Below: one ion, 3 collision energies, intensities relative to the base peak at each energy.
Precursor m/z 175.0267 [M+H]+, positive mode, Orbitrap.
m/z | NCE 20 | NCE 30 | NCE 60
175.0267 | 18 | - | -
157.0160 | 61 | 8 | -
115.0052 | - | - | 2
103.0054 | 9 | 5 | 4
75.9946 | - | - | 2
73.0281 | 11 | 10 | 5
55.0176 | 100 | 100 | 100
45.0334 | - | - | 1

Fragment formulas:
157.0160 C6H6ClN2O+, 73.0281 C3H5O2+, 55.0176 C3H3O+
Molecular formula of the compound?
C6H7ClN2O2
Compound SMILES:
OC(=O)CCn1cc(Cl)cn1
Name:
3-(4-chloro-1H-pyrazol-1-yl)propanoic acid
